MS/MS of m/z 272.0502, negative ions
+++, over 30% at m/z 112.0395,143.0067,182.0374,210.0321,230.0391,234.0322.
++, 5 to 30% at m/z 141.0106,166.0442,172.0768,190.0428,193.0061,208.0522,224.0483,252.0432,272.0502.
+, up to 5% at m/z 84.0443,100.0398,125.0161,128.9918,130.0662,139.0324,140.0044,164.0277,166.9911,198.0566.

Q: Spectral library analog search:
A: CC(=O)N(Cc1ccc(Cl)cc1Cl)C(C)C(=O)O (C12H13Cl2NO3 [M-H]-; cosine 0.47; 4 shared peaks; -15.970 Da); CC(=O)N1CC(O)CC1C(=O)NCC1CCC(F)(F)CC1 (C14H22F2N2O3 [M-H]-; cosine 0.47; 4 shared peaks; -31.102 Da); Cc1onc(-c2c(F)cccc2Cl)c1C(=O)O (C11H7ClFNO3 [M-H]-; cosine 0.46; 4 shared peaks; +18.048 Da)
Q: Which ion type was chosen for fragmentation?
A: [M-H]-
Q: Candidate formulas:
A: C12H13ClFNO3 (+2.5 ppm), C11H13FNO4P (+3.1 ppm), C10H9F2N3O4 (+5.0 ppm), C8H11F4N3OS (+5.8 ppm), C9H11N3O7 (-8.1 ppm); 35 CHNOPSFCl formulas within 10 ppm
Q: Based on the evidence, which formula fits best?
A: C12H13ClFNO3
Q: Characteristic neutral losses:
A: FH (hydrogen fluoride) to 252.0432, C2H2O (ketene) to 230.0391
Q: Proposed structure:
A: CC(=O)N(Cc1c(F)cccc1Cl)C(C)C(=O)O
Q: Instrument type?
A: Bruker timsTOF Pro 2
Q: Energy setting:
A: 20/40/60 eV combined
Q: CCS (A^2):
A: 180.5
